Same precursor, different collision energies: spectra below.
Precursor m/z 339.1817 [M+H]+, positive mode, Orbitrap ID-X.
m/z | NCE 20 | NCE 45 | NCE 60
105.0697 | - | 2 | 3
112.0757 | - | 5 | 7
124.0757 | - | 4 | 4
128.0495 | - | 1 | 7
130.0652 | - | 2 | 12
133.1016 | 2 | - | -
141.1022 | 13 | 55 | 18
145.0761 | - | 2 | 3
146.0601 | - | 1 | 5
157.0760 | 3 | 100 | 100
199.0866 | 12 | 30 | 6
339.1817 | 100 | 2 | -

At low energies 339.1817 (C19H23N4O2+) dominates the spectrum; 157.0760 (C10H9N2+) does so at high energies.
{"fragments": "199.0866 C12H11N2O+; 157.0760 C10H9N2+; 141.1022 C7H13N2O+", "formula": "C19H22N4O2", "smiles": "O=C1CC2(CCN(C(=O)CCc3cnn(-c4ccccc4)c3)C2)CN1"}
